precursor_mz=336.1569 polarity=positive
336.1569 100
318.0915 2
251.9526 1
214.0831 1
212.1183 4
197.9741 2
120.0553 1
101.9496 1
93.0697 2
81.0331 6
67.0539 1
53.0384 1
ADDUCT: [M+Na]+
NEUTRAL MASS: 313.1678
FORMULA: C19H23NO3
PRECURSOR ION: C19H23NNaO3+
RDBE: 9
SMILES: CCN(CC)C(=O)c1ccccc1OCCOc1ccccc1
INSTRUMENT: Orbitrap ID-X
COLLISION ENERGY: stepped or merged NCE 20/45/60
